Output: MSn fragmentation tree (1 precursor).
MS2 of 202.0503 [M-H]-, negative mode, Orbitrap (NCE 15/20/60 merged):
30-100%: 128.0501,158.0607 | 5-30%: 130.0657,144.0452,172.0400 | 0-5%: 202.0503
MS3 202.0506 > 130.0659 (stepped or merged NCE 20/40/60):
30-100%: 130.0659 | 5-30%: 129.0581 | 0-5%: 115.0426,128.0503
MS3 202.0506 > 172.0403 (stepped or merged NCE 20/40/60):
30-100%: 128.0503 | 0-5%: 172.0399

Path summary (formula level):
C11H8NO3- -(C2O3)-> C9H8N-
C11H8NO3- -(CH2O)-> C10H6NO2-
{"formula": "C11H9NO3", "smiles": "c1ccc2ncc(C(=O)O)c(OC)c2c1", "name": "4-methoxyquinoline-3-carboxylic acid"}
